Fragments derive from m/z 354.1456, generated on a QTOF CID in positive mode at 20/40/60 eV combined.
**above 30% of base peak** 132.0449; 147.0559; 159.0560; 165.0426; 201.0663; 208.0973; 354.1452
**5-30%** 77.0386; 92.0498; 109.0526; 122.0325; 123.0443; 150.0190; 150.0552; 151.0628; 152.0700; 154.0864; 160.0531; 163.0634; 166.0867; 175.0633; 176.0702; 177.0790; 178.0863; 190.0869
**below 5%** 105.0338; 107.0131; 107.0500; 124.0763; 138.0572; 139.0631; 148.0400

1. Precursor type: [M+H]+
2. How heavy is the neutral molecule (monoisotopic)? 353.1376
3. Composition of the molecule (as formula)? C19H19N3O4
4. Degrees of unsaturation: 12
5. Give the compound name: N-(2,5-dimethoxyphenyl)-3-(4-oxo-1,4-dihydrocinnolin-1-yl)propanamide
6. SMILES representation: COc1ccc(OC)c(NC(=O)CCn2ncc(=O)c3ccccc32)c1
